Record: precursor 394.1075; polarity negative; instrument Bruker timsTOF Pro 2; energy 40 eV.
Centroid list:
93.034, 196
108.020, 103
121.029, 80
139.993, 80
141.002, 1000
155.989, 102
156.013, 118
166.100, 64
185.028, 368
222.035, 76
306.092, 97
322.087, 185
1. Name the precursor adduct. [M-H]-
2. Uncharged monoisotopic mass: 395.1151
3. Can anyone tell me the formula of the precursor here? C17H20N3O6S-
4. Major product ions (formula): 185.028 C8H9O3S-, 141.002 C6H5O2S-, 93.034 C6H5O-
5. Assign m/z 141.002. C6H5O2S-
6. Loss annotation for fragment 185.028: C9H11N3O3
7. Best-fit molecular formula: C17H21N3O6S
8. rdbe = 9
9. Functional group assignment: carboxylic acid; aniline nitrogen; sulfonamide; benzene ring; pyrazole
10. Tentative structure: CCOc1ccc(S(=O)(=O)Nc2ccn(C3CCOCC3)n2)cc1C(=O)O
